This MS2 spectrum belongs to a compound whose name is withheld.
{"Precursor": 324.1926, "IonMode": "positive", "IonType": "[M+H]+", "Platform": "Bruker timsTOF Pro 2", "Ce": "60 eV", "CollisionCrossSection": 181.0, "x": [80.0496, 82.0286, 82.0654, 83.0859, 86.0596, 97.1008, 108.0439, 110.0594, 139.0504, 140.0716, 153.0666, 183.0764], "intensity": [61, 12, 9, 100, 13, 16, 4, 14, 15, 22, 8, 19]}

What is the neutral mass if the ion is [M+H]+? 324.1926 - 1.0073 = 323.1853 Da.
Mass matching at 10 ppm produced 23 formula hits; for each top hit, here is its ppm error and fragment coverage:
C9H25N9O2S +0.4 ppm, 91%
C16H25N3O4 +2.5 ppm, 100%
C10H26N7O3P +5.7 ppm, 92%
C15H28F2NO2P +8.5 ppm, 96%
m/z 153.0666 -> C7H9N2O2+ (from C16H25N3O4); no match within C15H28F2NO2P.
Most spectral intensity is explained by C16H25N3O4; it sits at +2.5 ppm with RDBE 6.
Peak-by-peak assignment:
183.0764 C8H11N2O3+, loss of C8H15NO
139.0504 C6H7N2O2+, loss of C10H19NO2
110.0594 C6H8NO+, loss of C10H18N2O3
97.1008 C7H13+, loss of C9H13N3O4
86.0596 C4H8NO+, loss of C12H18N2O3
83.0859 C6H11+, loss of C10H15N3O4
80.0496 C5H6N+, loss of C11H20N2O4
The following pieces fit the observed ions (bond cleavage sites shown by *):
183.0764 *Cc1cn(CCOC)c(=O)[nH]c1=O
97.1008 *CC1(C)CCCC1
83.0859 *C1(C)CCCC1
It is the C16H25N3O4 compound drawn as O=c1[nH]c(=O)n(CCOC)cc1CNC(=O)CC1(C)CCCC1.
